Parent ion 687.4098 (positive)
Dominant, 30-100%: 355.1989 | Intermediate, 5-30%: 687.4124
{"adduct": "[2M+Na]+", "neutral_mass": "332.2100", "formula": "C19H28N2O3", "precursor_ion": "C38H56N4NaO6+", "instrument": "Bruker timsTOF Pro 2", "collision_energy": "20 eV", "ccs": "268.6"}
